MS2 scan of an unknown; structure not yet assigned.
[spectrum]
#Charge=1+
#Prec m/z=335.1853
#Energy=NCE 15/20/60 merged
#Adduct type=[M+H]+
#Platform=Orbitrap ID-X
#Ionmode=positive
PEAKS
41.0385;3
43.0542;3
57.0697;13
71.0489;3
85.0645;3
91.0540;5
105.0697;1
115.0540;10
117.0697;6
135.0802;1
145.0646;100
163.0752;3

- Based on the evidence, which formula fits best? C19H26O5
- Which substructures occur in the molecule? ester, benzene ring, epoxide
- Annotated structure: CCC(C)C(=O)Oc1cc(C)ccc1C1(COC(=O)C(C)C)CO1
